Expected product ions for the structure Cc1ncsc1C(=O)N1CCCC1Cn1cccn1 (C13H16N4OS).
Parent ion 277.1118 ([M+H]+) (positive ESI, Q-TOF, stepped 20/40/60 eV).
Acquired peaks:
# low (0-5%)
70.995
# mid (5-30%)
98.006 [C4H4NS+] 277.113 [C13H17N4OS+]
# high (30-100%)
126.001 [C5H4NOS+] 209.076 [C10H13N2OS+]
Ion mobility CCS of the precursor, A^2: 161.3
